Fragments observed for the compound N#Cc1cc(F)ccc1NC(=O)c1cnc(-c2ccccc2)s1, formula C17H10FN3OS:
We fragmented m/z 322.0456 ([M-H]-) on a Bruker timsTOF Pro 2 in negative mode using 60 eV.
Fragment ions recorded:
{"ions": [[89.997, 25], [98.004, 8], [112.007, 10], [113.015, 100], [113.997, 12], [114.000, 19], [118.011, 21], [133.020, 28], [141.007, 13], [161.009, 9], [161.017, 40], [161.021, 8]]}
